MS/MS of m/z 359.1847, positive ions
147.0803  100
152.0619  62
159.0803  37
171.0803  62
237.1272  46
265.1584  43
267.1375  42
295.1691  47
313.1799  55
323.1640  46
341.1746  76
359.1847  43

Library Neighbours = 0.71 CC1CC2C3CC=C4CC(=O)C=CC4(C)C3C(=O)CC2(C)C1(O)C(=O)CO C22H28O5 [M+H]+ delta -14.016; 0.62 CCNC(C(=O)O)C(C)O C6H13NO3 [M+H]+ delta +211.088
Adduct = [M+H]+
Neutral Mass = 358.1780
Formula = C21H26O5
Fragments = 341.1746 C21H25O4+; 313.1799 C20H25O3+; 171.0803 C12H11O+; 152.0619 C12H8+; 147.0803 C10H11O+
Rdbe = 9
Class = Steroids and steroid derivatives / Hydroxysteroids
Smiles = CC12C=CC(=O)C=C1CCC1C2C(=O)CC2(C)C1CCC2(O)C(=O)CO
Name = prednisone
Instrument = Orbitrap ID-X, MSn scans merged into one pseudo-MS2
Collision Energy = merged NCE 15/20/40/60
